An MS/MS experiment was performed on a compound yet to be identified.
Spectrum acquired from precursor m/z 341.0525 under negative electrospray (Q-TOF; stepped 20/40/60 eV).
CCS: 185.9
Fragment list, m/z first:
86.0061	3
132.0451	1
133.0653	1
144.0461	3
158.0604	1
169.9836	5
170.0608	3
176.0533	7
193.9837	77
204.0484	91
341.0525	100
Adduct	[M-H]-
Fragments	193.9837 C9H5ClNS-, 176.0533 C10H10NS-
Formula	C18H15ClN2OS
Rdbe	12
Smiles	Cc1ccccc1C(=O)NCc1cnc(-c2ccc(Cl)cc2)s1
Name	N-{[2-(4-chlorophenyl)-1,3-thiazol-5-yl]methyl}-2-methylbenzamide
